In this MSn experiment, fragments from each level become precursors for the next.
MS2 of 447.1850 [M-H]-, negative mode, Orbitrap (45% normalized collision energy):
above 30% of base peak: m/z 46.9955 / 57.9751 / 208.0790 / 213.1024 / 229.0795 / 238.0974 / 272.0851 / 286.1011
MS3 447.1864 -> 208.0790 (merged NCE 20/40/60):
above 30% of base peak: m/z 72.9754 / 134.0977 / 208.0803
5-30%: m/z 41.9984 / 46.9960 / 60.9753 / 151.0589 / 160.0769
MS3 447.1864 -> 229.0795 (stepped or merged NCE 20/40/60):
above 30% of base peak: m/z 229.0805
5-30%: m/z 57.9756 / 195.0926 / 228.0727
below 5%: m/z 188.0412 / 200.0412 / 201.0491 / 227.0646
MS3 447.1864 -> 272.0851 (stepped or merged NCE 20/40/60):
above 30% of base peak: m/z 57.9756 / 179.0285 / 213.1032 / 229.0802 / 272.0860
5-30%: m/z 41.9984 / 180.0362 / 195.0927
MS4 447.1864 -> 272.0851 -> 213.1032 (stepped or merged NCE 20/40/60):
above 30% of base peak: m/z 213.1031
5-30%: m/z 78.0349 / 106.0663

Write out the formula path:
C25H27N4O2S- -(C14H13N3O)-> C11H14NOS-
C25H27N4O2S- -(C11H13NO)-> C14H14N3OS- -(CHNS)-> C13H13N2O-
1. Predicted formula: C25H28N4O2S
2. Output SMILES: c1(=O)nc(SCC(=O)Nc2c(C)cc(C)cc2C)c2c(n1Cc1ccncc1)CCCC2
